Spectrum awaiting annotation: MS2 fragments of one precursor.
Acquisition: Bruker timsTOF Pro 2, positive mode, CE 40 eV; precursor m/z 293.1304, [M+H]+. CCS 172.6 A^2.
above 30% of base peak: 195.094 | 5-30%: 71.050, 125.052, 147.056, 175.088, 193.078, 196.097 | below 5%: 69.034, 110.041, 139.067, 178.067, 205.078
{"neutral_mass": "292.1223", "precursor_ion": "C15H18FN2O3+", "fragments": "195.094 C10H12FN2O+; 193.078 C10H10FN2O+; 147.056 C8H7N2O+; 125.052 C6H6FN2+; 71.050 C4H7O+", "formula": "C15H17FN2O3", "rdbe": "8", "groups": "amide, lactam, benzene ring, aryl fluoride", "name": "N-[3-fluoro-4-(2-oxopyrrolidin-1-yl)phenyl]oxolane-2-carboxamide", "smiles": "O=C(Nc1ccc(N2CCCC2=O)c(F)c1)C1CCCO1"}
